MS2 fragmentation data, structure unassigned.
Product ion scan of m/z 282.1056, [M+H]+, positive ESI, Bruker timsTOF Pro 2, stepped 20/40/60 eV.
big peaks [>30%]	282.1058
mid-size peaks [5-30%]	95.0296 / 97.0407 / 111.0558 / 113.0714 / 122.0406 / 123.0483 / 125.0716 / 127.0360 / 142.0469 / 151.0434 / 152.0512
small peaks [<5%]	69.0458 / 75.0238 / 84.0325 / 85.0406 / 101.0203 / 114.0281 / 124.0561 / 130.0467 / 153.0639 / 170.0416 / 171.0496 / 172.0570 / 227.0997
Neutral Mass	281.0976
Fragments	142.0469 C7H6F2N+; 123.0483 C7H6FN+; 122.0406 C7H5FN+; 113.0714 C5H9N2O+; 111.0558 C5H7N2O+; 95.0296 C6H4F+
Formula	C13H13F2N3O2
Rdbe	8
Smiles	CCn1cc(OCC(=O)Nc2ccc(F)cc2F)cn1
